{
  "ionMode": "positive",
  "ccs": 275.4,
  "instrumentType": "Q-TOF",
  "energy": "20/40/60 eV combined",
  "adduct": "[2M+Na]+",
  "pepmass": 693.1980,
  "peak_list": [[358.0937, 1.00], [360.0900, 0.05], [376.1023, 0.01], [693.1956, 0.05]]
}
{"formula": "C16H18ClN3O3"}
